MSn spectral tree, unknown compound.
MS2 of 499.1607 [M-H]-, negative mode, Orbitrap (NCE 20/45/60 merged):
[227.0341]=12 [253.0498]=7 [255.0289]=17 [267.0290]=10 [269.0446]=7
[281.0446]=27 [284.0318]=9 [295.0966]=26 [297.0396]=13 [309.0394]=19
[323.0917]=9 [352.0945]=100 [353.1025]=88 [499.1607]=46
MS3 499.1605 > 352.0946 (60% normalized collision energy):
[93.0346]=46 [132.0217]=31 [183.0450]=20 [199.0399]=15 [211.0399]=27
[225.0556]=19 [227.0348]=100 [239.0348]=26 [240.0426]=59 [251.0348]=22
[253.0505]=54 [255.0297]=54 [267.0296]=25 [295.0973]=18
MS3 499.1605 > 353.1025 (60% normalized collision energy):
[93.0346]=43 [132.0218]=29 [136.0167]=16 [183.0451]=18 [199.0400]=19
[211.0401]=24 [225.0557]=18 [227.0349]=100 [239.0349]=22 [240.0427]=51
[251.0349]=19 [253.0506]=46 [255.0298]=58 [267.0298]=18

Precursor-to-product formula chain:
C26H27O10- -(C6H11O4)-> C20H16O6-
C26H27O10- -(C6H10O4)-> C20H17O6-
Q: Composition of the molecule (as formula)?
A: C26H28O10
Q: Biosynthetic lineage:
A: Shikimates and Phenylpropanoids; Flavonoids
Q: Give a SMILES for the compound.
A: CC(C)=CCc1c(O)cc(O)c2c(=O)c(OC3OC(C)C(O)C(O)C3O)c(-c3ccc(O)cc3)oc12
Q: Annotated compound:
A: Baohuoside II
